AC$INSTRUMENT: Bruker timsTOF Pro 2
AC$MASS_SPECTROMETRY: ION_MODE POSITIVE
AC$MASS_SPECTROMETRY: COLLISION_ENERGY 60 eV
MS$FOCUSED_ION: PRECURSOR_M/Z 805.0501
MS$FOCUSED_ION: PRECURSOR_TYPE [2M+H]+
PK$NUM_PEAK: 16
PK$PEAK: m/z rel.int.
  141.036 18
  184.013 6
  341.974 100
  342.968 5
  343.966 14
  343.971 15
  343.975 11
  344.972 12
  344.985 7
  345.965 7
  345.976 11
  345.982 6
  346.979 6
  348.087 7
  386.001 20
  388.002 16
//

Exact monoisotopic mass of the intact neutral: 402.0208. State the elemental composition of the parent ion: C32H33Cl4N4O8S2+. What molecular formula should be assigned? C16H16Cl2N2O4S. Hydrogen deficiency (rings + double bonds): 9. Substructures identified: amide; alcohol; aniline nitrogen; sulfonamide; benzene ring; aryl chloride. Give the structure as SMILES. Cc1ccc(NS(=O)(=O)c2cc(C(=O)NCCO)ccc2Cl)cc1Cl.
